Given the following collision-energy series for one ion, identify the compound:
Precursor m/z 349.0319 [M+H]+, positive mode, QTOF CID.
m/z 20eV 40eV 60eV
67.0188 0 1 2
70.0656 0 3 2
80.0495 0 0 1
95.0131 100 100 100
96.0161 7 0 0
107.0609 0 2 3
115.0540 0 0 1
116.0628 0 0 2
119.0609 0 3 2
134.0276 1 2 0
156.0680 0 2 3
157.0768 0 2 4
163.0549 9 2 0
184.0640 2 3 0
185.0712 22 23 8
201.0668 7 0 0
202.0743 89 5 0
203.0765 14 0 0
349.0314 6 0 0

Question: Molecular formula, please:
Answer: C15H12N2O4S2
Question: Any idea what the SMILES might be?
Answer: O=C(Nc1ccccc1NS(=O)(=O)c1cccs1)c1ccoc1
